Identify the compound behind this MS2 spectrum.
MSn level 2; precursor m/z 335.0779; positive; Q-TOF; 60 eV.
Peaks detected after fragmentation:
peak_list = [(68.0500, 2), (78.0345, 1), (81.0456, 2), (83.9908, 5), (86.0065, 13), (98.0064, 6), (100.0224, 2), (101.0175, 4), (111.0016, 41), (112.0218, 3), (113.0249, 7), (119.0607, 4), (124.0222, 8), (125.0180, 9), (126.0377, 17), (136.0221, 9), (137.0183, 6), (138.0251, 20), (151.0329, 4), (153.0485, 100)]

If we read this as [M+H]+, the neutral should be 335.0779 - 1.0073 = 334.0706 Da.
Elemental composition C15H12F2N4OS (+1.9 ppm, RDBE 11), picked from 100 formulas within 10 ppm.
Assigned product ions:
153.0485 C7H9N2S+, loss of C8H4F2N2O
138.0251 C6H6N2S+, loss of C9H7F2N2O
136.0221 C7H6NS+, loss of C8H7F2N3O
126.0377 C6H8NS+, loss of C9H5F2N3O
111.0016 C4H3N2S+, loss of C11H10F2N2O
98.0064 C4H4NS+, loss of C11H9F2N3O
83.9908 C3H2NS+, loss of C12H11F2N3O
Each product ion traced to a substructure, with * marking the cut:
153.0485 *C1CCCN1c1nccs1
138.0251 *CCCN(*)c1nccs1
111.0016 *CN(*)c1nccs1
83.9908 *c1nccs1
Identification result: 3-(3,4-difluorophenyl)-5-[1-(1,3-thiazol-2-yl)pyrrolidin-2-yl]-1,2,4-oxadiazole (C15H12F2N4OS) with SMILES Fc1ccc(-c2noc(C3CCCN3c3nccs3)n2)cc1F.
